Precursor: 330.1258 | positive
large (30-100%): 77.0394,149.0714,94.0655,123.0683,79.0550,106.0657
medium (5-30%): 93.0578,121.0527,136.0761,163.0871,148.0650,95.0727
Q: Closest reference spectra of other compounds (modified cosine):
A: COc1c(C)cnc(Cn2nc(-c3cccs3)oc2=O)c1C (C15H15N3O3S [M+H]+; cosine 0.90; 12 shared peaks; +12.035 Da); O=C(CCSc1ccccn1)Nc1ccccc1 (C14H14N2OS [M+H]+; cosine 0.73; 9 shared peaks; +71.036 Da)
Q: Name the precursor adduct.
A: [M+H]+
Q: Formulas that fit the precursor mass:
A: C12H20ClN7S (-1.3 ppm), C17H16FN3O3 (+2.9 ppm), C14H17F6NO (-8.8 ppm); 55 CHNOPSFCl formulas within 10 ppm
Q: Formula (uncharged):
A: C17H16FN3O3
Q: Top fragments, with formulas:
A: 149.0714 C8H9N2O+; 136.0761 C8H10NO+; 123.0683 C7H9NO+; 121.0527 C7H7NO+; 106.0657 C7H8N+; 94.0655 C6H8N+; 93.0578 C6H7N+
Q: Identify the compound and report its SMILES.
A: COc1c(C)cnc(Cn2nc(-c3ccc(F)cc3)oc2=O)c1C
Q: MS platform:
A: Bruker timsTOF Pro 2
Q: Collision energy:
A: 60 eV
Q: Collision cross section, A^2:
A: 177.8
